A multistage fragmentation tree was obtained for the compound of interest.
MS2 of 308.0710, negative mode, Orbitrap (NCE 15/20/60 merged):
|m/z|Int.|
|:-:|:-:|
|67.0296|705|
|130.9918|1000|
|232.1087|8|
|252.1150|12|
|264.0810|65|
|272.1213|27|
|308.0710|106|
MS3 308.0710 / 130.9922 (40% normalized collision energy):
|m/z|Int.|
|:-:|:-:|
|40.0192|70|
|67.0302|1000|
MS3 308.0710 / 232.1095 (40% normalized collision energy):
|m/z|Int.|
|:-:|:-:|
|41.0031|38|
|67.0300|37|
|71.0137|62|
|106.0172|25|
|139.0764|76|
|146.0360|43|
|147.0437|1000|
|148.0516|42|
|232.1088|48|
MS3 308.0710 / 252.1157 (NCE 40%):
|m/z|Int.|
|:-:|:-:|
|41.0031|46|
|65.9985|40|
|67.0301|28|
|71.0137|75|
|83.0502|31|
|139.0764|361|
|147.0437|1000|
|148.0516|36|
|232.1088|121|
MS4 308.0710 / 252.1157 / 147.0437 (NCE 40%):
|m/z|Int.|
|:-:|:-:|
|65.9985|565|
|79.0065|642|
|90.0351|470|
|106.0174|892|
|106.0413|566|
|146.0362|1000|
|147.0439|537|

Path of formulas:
C13H14N3O4S-, minus C10H11NO2 gives C3H3N2O2S-
ADDUCT	[M-H]-
FORMULA	C13H15N3O4S
SMILES	CC(C)(C(=O)O)c1ccc(NS(=O)(=O)c2cnc[nH]2)cc1
